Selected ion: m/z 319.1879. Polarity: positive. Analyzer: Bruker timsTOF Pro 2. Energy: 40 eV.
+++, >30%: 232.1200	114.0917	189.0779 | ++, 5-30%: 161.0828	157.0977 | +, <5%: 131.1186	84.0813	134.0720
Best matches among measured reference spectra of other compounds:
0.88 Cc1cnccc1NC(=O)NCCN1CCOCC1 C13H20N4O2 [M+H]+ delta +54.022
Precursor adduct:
[M+H]+
Computed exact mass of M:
318.1804
Which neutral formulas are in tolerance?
C17H25F3O2 (-0.1 ppm), C15H22N6O2 (+0.6 ppm), C12H23FN6O3 (-3.0 ppm), C10H23ClN10 (+3.3 ppm); 24 CHNOPSFCl formulas within 10 ppm
Which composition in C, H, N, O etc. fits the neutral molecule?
C15H22N6O2
Annotated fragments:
232.1200 C11H14N5O+; 189.0779 C9H9N4O+; 114.0917 C6H12NO+
NEUTRAL_LOSSES:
C4H9NO (morpholine) to 232.1200
Does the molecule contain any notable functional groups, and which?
tertiary amine, urea, pyridine, morpholine, pyrazole
SMILES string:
Cc1nn(C)c2ncc(NC(=O)NCCN3CCOCC3)cc12
Name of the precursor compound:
3-{1,3-dimethyl-1H-pyrazolo[3,4-b]pyridin-5-yl}-1-[2-(morpholin-4-yl)ethyl]urea
